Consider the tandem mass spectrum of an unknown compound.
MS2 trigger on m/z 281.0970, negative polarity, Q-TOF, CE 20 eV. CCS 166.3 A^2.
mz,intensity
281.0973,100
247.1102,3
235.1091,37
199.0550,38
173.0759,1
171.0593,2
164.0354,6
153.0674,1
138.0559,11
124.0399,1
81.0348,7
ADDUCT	[M-H]-
FORMULA	C13H18N2O3S
SMILES	Cc1occc1C(=O)NCC(=O)NC1CCSCC1
